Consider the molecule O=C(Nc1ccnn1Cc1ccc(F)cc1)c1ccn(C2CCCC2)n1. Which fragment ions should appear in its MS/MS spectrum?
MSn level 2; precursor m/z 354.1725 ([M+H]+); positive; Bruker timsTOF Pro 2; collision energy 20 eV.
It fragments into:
95.025[61] = C4H3N2O+ / 109.045[238] = C7H6F+ / 163.087[999] = C9H11N2O+ / 203.062[48] = C11H8FN2O+ / 268.101[22] = C14H11FN5+ / 271.125[61] / 336.163[125] = C19H19FN5+ / 354.173[781] = C19H21FN5O+.
